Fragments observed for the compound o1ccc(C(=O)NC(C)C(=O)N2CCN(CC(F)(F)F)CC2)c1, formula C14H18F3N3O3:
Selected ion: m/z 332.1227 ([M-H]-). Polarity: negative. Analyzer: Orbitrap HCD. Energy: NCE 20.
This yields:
136.0398:7 = C7H6NO2-
164.0347:29 = C8H6NO3-
264.0970:3 = C10H13F3N3O2-
312.1167:22 = C14H16F2N3O3-
332.1229:100 = C14H17F3N3O3-
